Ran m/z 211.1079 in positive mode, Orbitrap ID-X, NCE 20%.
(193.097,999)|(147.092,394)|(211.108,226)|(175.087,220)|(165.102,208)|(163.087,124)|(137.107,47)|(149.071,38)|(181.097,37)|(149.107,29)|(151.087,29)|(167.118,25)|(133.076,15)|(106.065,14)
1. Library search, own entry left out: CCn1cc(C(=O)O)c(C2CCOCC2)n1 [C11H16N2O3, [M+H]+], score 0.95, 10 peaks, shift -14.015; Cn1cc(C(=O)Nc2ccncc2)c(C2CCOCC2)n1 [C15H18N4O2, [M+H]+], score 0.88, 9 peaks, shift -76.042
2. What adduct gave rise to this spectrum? [M+H]+
3. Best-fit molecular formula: C10H14N2O3
4. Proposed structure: Cn1cc(C(=O)O)c(C2CCOCC2)n1
